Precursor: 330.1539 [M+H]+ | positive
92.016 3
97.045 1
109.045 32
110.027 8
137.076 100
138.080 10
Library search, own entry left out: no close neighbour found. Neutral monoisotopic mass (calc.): 329.1461. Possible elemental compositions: C16H24FNO3S (+1.6 ppm), C10H20N9O2P (-3.4 ppm), C17H17F2N5 (+4.3 ppm), C11H19N7O5 (+5.6 ppm), C14H24ClN5S (+7.7 ppm); 42 CHNOPSFCl formulas within 10 ppm. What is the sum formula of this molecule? C16H24FNO3S. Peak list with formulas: 137.076 C9H10F+; 110.027 C2H8NO2S+; 109.045 C7H6F+; 92.016 C2H6NOS+. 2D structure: O=S(=O)(CCNC(=O)C(C)(C)c1ccc(F)cc1)C(C)(C)C. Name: 2-(4-fluorophenyl)-2-methyl-N-[2-(2-methylpropane-2-sulfonyl)ethyl]propanamide. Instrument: Bruker timsTOF Pro 2. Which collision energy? 40 eV. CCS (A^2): 176.1.
